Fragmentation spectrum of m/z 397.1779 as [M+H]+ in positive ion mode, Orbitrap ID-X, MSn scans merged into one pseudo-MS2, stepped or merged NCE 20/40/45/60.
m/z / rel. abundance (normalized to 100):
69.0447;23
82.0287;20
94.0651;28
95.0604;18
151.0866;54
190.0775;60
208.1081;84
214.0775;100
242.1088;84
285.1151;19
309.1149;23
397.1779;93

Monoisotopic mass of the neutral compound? 396.1710
Ion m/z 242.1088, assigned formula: C14H13FN3+
Molecular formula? C20H21FN6O2
How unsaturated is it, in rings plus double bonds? 13
Predicted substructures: benzene ring, pyrrolidine, pyrimidine, aryl fluoride
Molecular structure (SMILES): Cn1c(N2CCC(Nc3nccc(-c4ccccc4F)n3)C2)cc(=O)n(C)c1=O
